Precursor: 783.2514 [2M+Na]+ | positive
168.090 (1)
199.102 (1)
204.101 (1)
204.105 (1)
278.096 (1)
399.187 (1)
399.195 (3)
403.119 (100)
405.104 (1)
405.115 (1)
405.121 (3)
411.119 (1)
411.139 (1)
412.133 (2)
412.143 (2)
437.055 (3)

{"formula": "C20H20N4O2S", "smiles": "CC(C)(C)C(=O)Nc1cccc(C(=O)Nc2nc(-c3ccccc3)ns2)c1", "instrument": "Bruker timsTOF Pro 2", "collision_energy": "60 eV", "ccs": "278.6"}
